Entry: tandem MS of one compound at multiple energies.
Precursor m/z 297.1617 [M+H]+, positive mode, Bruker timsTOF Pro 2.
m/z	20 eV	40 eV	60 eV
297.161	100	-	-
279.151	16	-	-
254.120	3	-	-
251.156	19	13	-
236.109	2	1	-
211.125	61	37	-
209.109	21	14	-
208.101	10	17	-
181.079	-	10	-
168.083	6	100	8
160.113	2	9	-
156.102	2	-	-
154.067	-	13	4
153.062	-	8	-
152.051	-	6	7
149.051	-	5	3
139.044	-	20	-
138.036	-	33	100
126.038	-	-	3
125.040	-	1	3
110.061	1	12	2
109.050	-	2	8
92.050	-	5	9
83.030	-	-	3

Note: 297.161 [C15H22FN2O3+] is the top peak at low CE, replaced by 138.036 [C7H5FNO+] once the energy is high.
Which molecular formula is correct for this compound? C15H21FN2O3. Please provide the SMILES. COc1cccc(F)c1N1CCN(C(=O)C(C)(C)O)CC1.
